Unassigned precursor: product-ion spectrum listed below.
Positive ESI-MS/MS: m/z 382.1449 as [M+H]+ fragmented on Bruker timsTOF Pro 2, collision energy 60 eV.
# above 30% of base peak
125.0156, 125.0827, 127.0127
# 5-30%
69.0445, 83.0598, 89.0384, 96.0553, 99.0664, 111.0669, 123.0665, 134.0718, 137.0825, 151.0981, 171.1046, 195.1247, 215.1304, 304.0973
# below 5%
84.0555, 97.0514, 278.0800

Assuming [M+H]+, subtracting the adduct gives 382.1449 - 1.0073 = 381.1376 Da for the neutral.
Mass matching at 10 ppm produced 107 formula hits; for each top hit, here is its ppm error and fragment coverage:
C18H25ClN3O2P +0.9 ppm, 100%
C15H20FN7O2S -1.8 ppm, 100%
C17H21ClFN5O2 +2.2 ppm, 100%
C16H21FN5O3P +2.7 ppm, 100%
C16H24N5O2PS -3.2 ppm, 100%
Fragment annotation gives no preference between C17H21ClFN5O2 and C18H25ClN3O2P; C17H21ClFN5O2 is the formula (+2.2 ppm, RDBE 9).
Subformula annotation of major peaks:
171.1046 C7H12FN4+, loss of C10H10ClNO2
151.0981 C7H11N4+, loss of C10H11ClFNO2
137.0825 C6H9N4+, loss of C11H13ClFNO2
125.0827 C5H9N4+, loss of C12H13ClFNO2
125.0156 C7H6Cl+, loss of C10H16FN5O2; chlorobenzyl
111.0669 C4H7N4+, loss of C13H15ClFNO2
89.0384 C7H5+, loss of C10H17ClFN5O2
Substructure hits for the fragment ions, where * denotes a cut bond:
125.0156 *Cc1ccc(Cl)cc1
89.0384 *Cc1ccc(*)cc1
Hence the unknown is N(Cc1ccc(Cl)cc1)C(=O)c1nnc(N2CCOC(CCF)C2)n1C, corresponding to C17H21ClFN5O2.
